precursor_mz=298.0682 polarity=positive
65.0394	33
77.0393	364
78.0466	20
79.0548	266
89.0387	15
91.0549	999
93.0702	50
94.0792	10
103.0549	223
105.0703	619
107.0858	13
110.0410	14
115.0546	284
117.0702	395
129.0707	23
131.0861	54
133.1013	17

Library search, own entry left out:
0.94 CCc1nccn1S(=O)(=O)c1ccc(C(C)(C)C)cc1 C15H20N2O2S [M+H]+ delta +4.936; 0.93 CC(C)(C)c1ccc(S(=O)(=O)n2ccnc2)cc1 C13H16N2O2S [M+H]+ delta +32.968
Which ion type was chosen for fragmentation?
[M+H]+
Best-fit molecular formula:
C12H15N3O2S2
Main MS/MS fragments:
131.0861 C10H11+; 117.0702 C9H9+; 115.0546 C9H7+; 79.0548 C6H7+; 77.0393 C6H5+
Resolved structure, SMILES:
c1cc(S(=O)(=O)Nc2nncs2)ccc1C(C)(C)C
Which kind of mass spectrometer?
Bruker timsTOF Pro 2
Energy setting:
60 eV
Collision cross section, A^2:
243.1
